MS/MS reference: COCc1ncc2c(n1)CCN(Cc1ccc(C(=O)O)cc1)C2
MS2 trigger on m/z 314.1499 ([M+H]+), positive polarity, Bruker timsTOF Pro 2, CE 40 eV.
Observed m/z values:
98.9937 / 0.072 | 107.0489 / 1.000 | 151.0857 / 0.581 | 165.0880 / 0.638 | 169.0983 / 0.072 | 218.0891 / 0.622.
CCS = 144.9
